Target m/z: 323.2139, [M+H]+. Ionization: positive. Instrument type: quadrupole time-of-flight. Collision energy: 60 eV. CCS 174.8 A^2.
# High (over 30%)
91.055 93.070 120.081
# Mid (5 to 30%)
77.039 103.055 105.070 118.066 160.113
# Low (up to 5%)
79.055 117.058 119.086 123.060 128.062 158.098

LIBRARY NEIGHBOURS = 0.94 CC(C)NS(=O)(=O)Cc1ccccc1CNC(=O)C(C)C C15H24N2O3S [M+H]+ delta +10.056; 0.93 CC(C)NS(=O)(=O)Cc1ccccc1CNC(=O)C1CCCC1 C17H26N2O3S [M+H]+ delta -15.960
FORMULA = C18H27FN2O2
FRAGMENTS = 120.081 C8H10N+, 118.066 C8H8N+, 117.058 C8H7N+, 105.070 C8H9+, 103.055 C8H7+, 91.055 C7H7+, 77.039 C3H6FO+
DIAGNOSTIC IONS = 91.055 = benzyl/tropylium
NAME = N-({2-[(2,6-dimethylmorpholin-4-yl)methyl]phenyl}methyl)-2-fluoro-2-methylpropanamide
SMILES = CC1CN(Cc2ccccc2CNC(=O)C(C)(C)F)CC(C)O1
